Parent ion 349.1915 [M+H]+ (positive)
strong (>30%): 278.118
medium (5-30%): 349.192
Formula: C22H24N2O2
Fragments: 278.118 C18H16NO2+
Class: Styrenes
Groups: carboxylic acid, tertiary amine, benzene ring, pyridine, pyrrolidine
Smiles: c1cc(C)ccc1C(=CCN1CCCC1)c1cccc(C=CC(=O)O)n1
Name: Acrivastine
Instrument: Orbitrap ID-X
Collision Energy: NCE 15%
